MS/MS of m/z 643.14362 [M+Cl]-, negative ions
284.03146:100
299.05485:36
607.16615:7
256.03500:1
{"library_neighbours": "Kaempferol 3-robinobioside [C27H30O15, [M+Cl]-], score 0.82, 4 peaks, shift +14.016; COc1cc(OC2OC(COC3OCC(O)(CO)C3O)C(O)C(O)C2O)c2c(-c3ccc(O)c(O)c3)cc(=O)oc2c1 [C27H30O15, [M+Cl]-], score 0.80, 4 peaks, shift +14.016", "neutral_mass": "608.1741", "formula": "C28H32O15", "precursor_ion": "C28H32ClO15-", "fragments": "607.16615 C28H31O15-", "groups": "phenol; alcohol; methoxy; glycoside; benzene ring", "name": "diosmin", "smiles": "COc1ccc(-c2cc(=O)c3c(O)cc(OC4OC(COC5OC(C)C(O)C(O)C5O)C(O)C(O)C4O)cc3o2)cc1O", "instrument": "Orbitrap ID-X", "collision_energy": "NCE 15/20/60 merged"}
